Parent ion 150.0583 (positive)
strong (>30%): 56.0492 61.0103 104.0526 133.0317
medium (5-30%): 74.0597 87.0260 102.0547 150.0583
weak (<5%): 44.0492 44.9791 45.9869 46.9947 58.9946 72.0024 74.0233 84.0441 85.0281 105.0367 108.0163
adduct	[M+H]+
formula	C5H11NO2S
fragments	133.0317 C5H9O2S+, 104.0526 C4H10NS+, 102.0547 C4H8NO2+, 61.0103 C2H5S+, 56.0492 C3H6N+
groups	carboxylic acid; primary amine; thioether
name	methionine
smiles	S(C)CCC(N)C(=O)O
reported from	Caenorhabditis elegans, Homo sapiens, Escherichia coli, Saccharomyces cerevisiae, among others
instrument	Orbitrap ID-X
collision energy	NCE 15/20/60 merged
